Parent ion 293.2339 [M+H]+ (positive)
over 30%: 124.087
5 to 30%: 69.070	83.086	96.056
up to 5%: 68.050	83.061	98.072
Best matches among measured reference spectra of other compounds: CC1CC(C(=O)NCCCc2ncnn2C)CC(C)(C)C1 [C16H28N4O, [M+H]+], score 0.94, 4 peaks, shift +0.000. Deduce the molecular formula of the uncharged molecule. C16H28N4O. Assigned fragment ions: 124.087 C6H10N3+; 96.056 C4H6N3+; 83.086 C6H11+; 69.070 C5H9+. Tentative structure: Cc1nc(CCCNC(=O)C2CCC(C(C)C)CC2)n[nH]1. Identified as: (1r,4r)-N-[3-(5-methyl-1H-1,2,4-triazol-3-yl)propyl]-4-(propan-2-yl)cyclohexane-1-carboxamide. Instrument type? Bruker timsTOF Pro 2. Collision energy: 60 eV. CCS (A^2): 181.7.
